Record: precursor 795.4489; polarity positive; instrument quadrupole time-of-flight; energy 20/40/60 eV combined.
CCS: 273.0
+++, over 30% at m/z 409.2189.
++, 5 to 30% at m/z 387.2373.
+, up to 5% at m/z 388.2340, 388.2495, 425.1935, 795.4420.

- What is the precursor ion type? [2M+Na]+
- Neutral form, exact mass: 386.2293
- Neutral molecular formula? C19H29F3N4O
- Annotate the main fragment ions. 409.2189 C19H29F3N4NaO+
